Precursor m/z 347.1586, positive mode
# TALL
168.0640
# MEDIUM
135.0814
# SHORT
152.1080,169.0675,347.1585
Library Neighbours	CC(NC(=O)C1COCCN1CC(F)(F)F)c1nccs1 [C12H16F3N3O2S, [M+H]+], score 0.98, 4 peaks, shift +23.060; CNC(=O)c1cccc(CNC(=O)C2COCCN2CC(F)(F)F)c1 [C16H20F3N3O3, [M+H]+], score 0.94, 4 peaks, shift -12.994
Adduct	[M+H]+
Neutral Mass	346.1504
Formula	C16H21F3N2O3
Name	N-[(3-ethoxyphenyl)methyl]-4-(2,2,2-trifluoroethyl)morpholine-3-carboxamide
Smiles	CCOc1cccc(CNC(=O)C2COCCN2CC(F)(F)F)c1
Instrument	Bruker timsTOF Pro 2
Collision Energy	20 eV
Ccs	180.0
